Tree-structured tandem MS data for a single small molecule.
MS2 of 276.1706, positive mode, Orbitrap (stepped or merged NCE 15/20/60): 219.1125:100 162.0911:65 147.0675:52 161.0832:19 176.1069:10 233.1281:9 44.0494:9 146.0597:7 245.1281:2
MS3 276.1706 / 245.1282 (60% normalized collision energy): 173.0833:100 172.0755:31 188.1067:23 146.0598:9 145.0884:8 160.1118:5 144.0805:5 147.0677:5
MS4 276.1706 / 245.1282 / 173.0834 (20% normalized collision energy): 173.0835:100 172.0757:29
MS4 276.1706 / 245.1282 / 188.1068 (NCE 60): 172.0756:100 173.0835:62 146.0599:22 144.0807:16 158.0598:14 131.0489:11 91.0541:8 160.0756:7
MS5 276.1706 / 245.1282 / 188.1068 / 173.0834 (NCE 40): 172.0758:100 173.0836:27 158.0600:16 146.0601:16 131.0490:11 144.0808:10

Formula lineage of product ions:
C15H22N3O2+, minus CH5N gives C14H17N2O2+, minus C3H6NO gives C11H11NO+
C15H22N3O2+, minus CH5N gives C14H17N2O2+, minus C2H3NO gives C12H14NO+, minus CH3 gives C11H11NO+
ADDUCT: [M+H]+
FORMULA: C15H21N3O2
NP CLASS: Alkaloids; Tryptophan alkaloids; Pyrroloindole alkaloids
NAME: physostigmine
SMILES: CNC(=O)Oc1ccc2c(c1)C1(C)CCN(C)C1N2C
MAIN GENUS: Streptomyces
